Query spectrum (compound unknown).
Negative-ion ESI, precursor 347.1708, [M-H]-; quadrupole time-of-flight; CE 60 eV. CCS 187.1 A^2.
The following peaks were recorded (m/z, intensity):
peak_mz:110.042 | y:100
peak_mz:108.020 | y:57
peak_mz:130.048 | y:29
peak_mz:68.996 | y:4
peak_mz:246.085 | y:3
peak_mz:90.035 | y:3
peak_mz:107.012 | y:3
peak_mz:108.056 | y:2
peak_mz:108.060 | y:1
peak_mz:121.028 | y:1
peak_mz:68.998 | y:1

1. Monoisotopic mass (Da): 348.1773
2. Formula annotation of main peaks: 130.048 C6H6F2N-; 108.020 C4H2N3O-; 107.012 C4H2F3-; 90.035 C6H4N-; 68.996 CF3-
3. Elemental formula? C15H23F3N4O2
4. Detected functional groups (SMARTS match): methoxy; urea; piperidine; pyrazole; trifluoromethyl
5. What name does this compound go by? N-(1-tert-butyl-1H-pyrazol-4-yl)-4-methoxy-4-(trifluoromethyl)piperidine-1-carboxamide
6. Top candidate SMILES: C(C)(C)(C)n1cc(NC(=O)N2CCC(OC)(C(F)(F)F)CC2)cn1
